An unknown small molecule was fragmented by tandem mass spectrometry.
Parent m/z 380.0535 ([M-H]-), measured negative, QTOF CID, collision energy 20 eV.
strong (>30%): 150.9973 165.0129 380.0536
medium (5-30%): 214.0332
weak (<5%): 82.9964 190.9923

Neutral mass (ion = [M-H]-): 380.0535 + 1.0073 = 381.0608 Da.
Formula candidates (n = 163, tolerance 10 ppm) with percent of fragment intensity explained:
C19H15N3O2S2 +0.5 ppm, 100%
C11H11N9O5S +1.0 ppm, 100%
C13H21Cl2N5S2 -2.0 ppm, 100%
Both C19H15N3O2S2 and C11H11N9O5S annotate the same product ions, yet the formula is C19H15N3O2S2 (+0.5 ppm, RDBE 14).
Product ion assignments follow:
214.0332 C12H8NOS-, loss of C7H6N2OS
165.0129 C7H5N2OS-, loss of C12H9NOS
150.9973 C6H3N2OS-, loss of C13H11NOS
82.9964 C4H3S-, loss of C15H11N3O2S
Rough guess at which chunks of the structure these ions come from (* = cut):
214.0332 *C(=O)NC(c1ccccc1)c1cccs1
165.0129 *Cn1cnc2ccsc2c1=O
150.9973 *n1cnc2ccsc2c1=O
82.9964 *c1cccs1
Formula C19H15N3O2S2 - structure O=C(Cn1cnc2ccsc2c1=O)NC(c1ccccc1)c1cccs1.
